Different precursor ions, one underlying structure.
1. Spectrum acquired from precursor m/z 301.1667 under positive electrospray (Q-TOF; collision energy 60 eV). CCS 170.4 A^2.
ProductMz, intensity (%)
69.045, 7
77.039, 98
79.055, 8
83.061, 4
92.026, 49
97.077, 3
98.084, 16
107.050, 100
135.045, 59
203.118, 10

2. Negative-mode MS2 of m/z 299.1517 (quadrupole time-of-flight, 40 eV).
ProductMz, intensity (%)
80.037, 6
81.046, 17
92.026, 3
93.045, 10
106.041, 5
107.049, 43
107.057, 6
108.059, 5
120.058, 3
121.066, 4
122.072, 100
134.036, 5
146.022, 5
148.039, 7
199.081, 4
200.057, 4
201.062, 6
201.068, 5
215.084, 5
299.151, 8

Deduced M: 300.1594 from 301.1667 as [M+H]+; 300.1590 from 299.1517 as [M-H]-.
Anyone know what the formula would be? C16H20N4O2. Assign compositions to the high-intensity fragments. from the [M+H]+ precursor, 135.045 C8H7O2+, 107.050 C7H7O+, 98.084 C5H10N2+, 92.026 C4H2N3+, 77.039 C6H5+. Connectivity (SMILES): COc1cccc(C(=O)N2CCN(C)C(c3ncc[nH]3)C2)c1.
